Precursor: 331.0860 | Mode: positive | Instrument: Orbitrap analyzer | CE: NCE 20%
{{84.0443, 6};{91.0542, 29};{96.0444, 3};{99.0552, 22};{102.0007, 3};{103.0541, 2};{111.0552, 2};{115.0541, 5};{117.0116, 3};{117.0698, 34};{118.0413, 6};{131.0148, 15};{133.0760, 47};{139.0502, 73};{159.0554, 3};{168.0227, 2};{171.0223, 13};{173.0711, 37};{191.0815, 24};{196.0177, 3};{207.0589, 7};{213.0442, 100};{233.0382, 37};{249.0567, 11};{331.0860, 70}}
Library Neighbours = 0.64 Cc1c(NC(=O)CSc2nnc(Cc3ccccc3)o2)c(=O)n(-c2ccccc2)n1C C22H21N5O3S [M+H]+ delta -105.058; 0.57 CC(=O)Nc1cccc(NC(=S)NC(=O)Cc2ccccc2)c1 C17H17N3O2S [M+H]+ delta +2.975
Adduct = [M+H]+
Formula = C15H14N4O3S
Precursor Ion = C15H15N4O3S+
Fragments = 233.0382 C11H9N2O2S+; 213.0442 C7H9N4O2S+; 171.0223 C6H7N2O2S+; 139.0502 C6H7N2O2+; 133.0760 C8H9N2+; 131.0148 C3H5N3OS+; 99.0552 C4H7N2O+; 91.0542 C7H7+
Diagnostic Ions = 91.0542 = benzyl/tropylium
Groups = amide, thioether, benzene ring
Smiles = Cc1cc(NC(=O)CSc2nnc(Cc3ccccc3)o2)no1
